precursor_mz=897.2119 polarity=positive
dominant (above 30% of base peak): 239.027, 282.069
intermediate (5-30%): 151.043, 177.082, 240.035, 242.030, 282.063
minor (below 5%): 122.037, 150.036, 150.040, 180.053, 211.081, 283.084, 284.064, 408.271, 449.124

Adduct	[2M+H]+
Formula	C20H21FN4O3S2
Fragments	177.082 C10H10FN2+
Groups	amide; sulfonamide; thioether; benzene ring; pyrazole; aryl fluoride
Smiles	CSc1ccccc1NC(=O)CN(C)S(=O)(=O)c1cnn(-c2ccc(F)cc2)c1C
Instrument	Bruker timsTOF Pro 2
Collision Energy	60 eV
